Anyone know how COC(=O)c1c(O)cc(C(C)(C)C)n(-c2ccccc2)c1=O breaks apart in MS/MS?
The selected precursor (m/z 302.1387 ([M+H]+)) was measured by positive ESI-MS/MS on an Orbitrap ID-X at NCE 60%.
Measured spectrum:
strong (>30%): 202.1227 237.0785 240.0657 254.0813 255.0891 270.1128
medium (5-30%): 81.0697 104.0493 109.0647 151.0751 160.1120 214.0502 269.0685 288.1233
